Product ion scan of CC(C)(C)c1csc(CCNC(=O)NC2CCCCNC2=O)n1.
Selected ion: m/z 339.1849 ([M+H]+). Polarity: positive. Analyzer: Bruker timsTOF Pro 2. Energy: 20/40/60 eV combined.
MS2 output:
msms = {211.0909: (100, "C10H15N2OS+"), 129.1032: (38, "C6H13N2O+"), 84.0817: (22, "C5H10N+"), 168.0851: (22, "C9H14NS+"), 155.0787: 12, 339.1856: (11, "C16H27N4O2S+"), 153.0617: (10, "C8H11NS+"), 152.0539: (6, "C8H10NS+"), 140.0535: (4, "C7H10NS+"), 185.1114: (3, "C9H17N2S+")}
Ion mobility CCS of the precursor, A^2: 181.9
